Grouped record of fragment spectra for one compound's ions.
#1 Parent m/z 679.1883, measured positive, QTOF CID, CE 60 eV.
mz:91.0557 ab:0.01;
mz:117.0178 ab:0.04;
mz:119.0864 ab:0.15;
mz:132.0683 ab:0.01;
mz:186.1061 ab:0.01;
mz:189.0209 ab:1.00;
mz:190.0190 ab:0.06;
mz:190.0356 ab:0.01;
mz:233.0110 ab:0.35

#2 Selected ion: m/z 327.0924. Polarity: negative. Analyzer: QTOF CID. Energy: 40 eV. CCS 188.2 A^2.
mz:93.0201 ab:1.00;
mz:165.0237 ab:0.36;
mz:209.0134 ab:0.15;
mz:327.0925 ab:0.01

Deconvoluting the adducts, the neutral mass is 328.0995 from 679.1883 as [2M+Na]+, 328.0997 from 327.0924 as [M-H]-.
{"formula": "C16H16N4O2S", "fragments": "from the [M-H]- precursor, 209.0134 C7H5N4O2S-, 165.0237 C6H5N4S-", "smiles": "Cc1cccc(C(C)OC(=O)c2sc(-c3nnc[nH]3)nc2C)c1"}
